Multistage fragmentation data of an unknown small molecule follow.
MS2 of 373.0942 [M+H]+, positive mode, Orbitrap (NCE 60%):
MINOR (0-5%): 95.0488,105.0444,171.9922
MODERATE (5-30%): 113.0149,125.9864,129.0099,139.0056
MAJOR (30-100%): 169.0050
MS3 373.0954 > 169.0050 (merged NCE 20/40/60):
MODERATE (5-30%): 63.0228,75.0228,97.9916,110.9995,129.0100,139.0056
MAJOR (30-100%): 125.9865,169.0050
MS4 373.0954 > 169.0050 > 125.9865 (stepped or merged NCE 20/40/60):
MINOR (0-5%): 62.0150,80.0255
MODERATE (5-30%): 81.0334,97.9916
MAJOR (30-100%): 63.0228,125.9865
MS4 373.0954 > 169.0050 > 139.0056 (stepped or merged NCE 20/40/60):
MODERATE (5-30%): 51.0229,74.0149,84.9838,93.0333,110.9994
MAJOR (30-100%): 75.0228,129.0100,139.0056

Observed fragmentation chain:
C19H18ClN2O4+ -(C11H12N2O2)-> C8H6ClO2+ -(C2H3O)-> C6H3ClO+
Deduce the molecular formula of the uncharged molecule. C19H17ClN2O4
Please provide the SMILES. COc1cccc(-c2cc(CNC(=O)c3cc(Cl)ccc3OC)no2)c1
